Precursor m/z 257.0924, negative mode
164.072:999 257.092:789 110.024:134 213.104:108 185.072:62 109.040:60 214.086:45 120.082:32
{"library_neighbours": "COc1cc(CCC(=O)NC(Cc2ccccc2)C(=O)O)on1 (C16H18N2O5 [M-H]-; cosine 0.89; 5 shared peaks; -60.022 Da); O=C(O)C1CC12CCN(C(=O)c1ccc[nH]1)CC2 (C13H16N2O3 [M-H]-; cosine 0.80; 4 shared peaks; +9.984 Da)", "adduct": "[M-H]-", "formula": "C14H14N2O3", "fragments": "213.104 C13H13N2O-, 185.072 C11H9N2O-, 164.072 C9H10NO2-", "smiles": "O=C(O)CCc1ccc(NC(=O)c2ccc[nH]2)cc1", "instrument": "Bruker timsTOF Pro 2", "collision_energy": "20 eV", "ccs": "186.4"}
